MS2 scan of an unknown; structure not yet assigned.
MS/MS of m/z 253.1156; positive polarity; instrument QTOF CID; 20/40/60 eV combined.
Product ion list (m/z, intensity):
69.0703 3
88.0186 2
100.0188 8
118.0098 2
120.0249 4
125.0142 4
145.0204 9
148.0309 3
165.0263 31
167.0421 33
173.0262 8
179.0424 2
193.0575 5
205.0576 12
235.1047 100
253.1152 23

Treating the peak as [M+H]+ leaves a neutral of 253.1156 - 1.0073 = 252.1083 Da.
Even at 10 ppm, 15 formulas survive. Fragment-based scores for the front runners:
C8H20N4OS2 +1.9 ppm, 75%
C13H14F2N2O +3.6 ppm, 82%
C7H16N4O6 +5.3 ppm, 49%
A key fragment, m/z 120.0249, matches C7H3FN+ derived from C13H14F2N2O and has no counterpart in C8H20N4OS2.
Formula C13H14F2N2O matches the most product ion signal (+3.6 ppm, 7 rings plus double bonds).
Taking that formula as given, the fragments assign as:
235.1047 C13H13F2N2+, loss of water (H2O)
205.0576 C11H7F2N2+, loss of C2H8O
193.0575 C10H7F2N2+, loss of C3H8O
167.0421 C8H5F2N2+, loss of C5H10O
165.0263 C8H3F2N2+, loss of C5H12O
120.0249 C7H3FN+, loss of C6H12FNO
69.0703 C5H9+, loss of C8H6F2N2O
Assigned: 3,5-difluoro-4-[3-(1-hydroxyethyl)pyrrolidin-1-yl]benzonitrile / C13H14F2N2O / CC(O)C1CCN(c2c(F)cc(C#N)cc2F)C1
